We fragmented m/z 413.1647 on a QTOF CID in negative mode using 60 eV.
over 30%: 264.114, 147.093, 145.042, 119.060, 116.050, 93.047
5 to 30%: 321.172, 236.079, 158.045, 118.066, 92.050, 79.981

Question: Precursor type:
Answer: [M-H]-
Question: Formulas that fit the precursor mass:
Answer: C21H26N4O3S (-1.4 ppm), C15H28ClF5N2O3 (+2.7 ppm), C23H27ClF4 (-4.3 ppm), C18H36Cl2N2S2 (+5.5 ppm), C17H32ClFN2O4S (-8.6 ppm); 141 CHNOPSFCl formulas within 10 ppm
Question: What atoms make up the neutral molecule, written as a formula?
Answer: C21H26N4O3S
Question: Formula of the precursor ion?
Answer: C21H25N4O3S-
Question: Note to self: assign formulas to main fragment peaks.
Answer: 264.114 C16H14N3O-; 147.093 C9H11N2-; 145.042 C8H5N2O-; 119.060 C7H7N2-; 118.066 C8H8N-; 116.050 C8H6N-; 93.047 C5H5N2-; 92.050 C6H6N-
Question: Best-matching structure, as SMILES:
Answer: CCS(=O)(=O)N1CCC(Nc2ncccc2C(=O)N2CCc3ccccc32)CC1
